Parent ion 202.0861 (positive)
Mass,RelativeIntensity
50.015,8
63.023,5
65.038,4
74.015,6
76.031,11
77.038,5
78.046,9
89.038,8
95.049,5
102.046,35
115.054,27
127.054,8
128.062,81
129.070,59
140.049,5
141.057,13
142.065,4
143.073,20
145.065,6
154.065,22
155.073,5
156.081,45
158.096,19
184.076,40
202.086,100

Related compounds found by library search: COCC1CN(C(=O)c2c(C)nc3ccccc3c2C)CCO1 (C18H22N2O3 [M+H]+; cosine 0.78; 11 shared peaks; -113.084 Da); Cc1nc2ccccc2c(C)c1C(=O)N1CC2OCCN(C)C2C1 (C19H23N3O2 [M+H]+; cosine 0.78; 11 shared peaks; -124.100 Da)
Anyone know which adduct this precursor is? [M+H]+
Give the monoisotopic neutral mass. 201.0790
Give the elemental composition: C12H11NO2
What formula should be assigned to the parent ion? C12H12NO2+
Which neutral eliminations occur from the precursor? H2O (water) to 184.076, CO2 (carbon dioxide) to 158.096, CH2O2 (formic acid (or H2O + CO)) to 156.081
Inferred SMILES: Cc1nc2ccccc2c(C)c1C(=O)O
Which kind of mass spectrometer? Orbitrap ID-X, MSn scans merged into one pseudo-MS2
Energy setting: NCE 20/40/45/60 merged
